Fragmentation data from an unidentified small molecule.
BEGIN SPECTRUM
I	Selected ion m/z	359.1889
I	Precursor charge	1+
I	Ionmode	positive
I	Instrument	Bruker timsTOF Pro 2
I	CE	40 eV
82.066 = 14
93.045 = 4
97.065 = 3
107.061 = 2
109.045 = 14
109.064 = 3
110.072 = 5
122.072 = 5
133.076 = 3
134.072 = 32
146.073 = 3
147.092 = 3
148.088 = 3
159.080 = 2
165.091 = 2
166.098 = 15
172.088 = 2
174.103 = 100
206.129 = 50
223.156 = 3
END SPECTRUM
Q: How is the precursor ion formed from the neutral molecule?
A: [M+H]+
Q: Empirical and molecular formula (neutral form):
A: C19H23FN4O2
Q: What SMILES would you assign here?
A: COC1CC(CNC(=O)Cc2ccccc2F)N(c2cc(C)ncn2)C1
Q: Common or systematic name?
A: 2-(2-fluorophenyl)-N-{[(2S,4S)-4-methoxy-1-(6-methylpyrimidin-4-yl)pyrrolidin-2-yl]methyl}acetamide
